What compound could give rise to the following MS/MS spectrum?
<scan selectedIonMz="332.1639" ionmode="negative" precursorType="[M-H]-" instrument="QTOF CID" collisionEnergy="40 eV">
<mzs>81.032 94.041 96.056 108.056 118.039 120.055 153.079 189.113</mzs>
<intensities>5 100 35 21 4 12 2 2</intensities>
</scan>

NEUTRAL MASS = 333.1713
PRECURSOR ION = C15H19FN7O-
FRAGMENTS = 120.055 C6H6N3-; 118.039 C6H4N3-; 108.056 C5H6N3-; 96.056 C4H6N3-; 94.041 C4H4N3-
FORMULA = C15H20FN7O
RDBE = 9
GROUPS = aniline nitrogen; urea; pyrrolidine; pyrazole
SMILES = CN(CC1CC(F)CN1c1cccnn1)C(=O)Nc1ccnn1C
NAME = 3-{[(2S,4S)-4-fluoro-1-(pyridazin-3-yl)pyrrolidin-2-yl]methyl}-3-methyl-1-(1-methyl-1H-pyrazol-5-yl)urea
